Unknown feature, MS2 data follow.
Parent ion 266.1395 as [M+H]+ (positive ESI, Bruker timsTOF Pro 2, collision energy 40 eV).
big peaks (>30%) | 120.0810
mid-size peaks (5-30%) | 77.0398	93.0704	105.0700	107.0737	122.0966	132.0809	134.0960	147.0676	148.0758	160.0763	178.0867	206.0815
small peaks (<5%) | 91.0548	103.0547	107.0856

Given [M+H]+, one obtains M = 266.1395 - 1.0073 = 265.1322 Da.
14 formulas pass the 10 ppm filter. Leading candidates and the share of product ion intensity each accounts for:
C14H19NO4 +3.1 ppm, 98%
C12H16FN5O -6.3 ppm, 89%
C7H16FN7O3 +8.9 ppm, 98%
Tie-break: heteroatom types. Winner C14H19NO4 (+3.1 ppm, RDBE 6); runner-up C7H16FN7O3 needs more element kinds.
With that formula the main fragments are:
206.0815 C11H12NO3+, loss of C3H8O
160.0763 C10H10NO+, loss of C4H10O3
148.0758 C9H10NO+, loss of C5H10O3
134.0960 C9H12N+, loss of C5H8O4
132.0809 C9H10N+, loss of C5H10O4
122.0966 C8H12N+, loss of C6H8O4
120.0810 C8H10N+, loss of C6H10O4
107.0737 C7H9N+, loss of C7H11O4
93.0704 C7H9+, loss of C7H11NO4
Here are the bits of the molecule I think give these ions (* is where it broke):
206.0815 *CC(=O)Nc1cc(C(=O)O)c(C)cc1C
160.0763 *CC(=O)Nc1cc(*)c(C)cc1C
122.0966 *Nc1cc(*)c(C)cc1C
120.0810 *Nc1cc(*)c(C)cc1C
Assigned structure Cc1cc(C)c(C(=O)O)cc1NC(=O)COC(C)C; molecular formula C14H19NO4.
